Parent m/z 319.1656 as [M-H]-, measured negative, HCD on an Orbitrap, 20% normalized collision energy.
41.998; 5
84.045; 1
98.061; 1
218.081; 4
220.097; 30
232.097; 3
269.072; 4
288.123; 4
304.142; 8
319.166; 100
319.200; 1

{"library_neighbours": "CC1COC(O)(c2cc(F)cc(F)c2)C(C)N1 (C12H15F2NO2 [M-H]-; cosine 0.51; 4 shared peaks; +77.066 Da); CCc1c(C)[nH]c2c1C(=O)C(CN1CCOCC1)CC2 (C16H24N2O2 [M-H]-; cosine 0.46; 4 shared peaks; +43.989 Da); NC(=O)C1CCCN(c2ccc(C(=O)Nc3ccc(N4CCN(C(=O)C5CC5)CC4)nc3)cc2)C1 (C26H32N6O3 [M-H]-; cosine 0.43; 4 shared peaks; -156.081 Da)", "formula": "C17H24N2O4", "fragments": "304.142 C16H20N2O4-, 288.123 C16H18NO4-, 232.097 C13H14NO3-, 220.097 C12H14NO3-, 218.081 C12H12NO3-, 41.998 CNO-", "rdbe": "7", "smiles": "C=CCc1cc(C(=O)NCCCC(=O)NC)cc(OC)c1OC"}
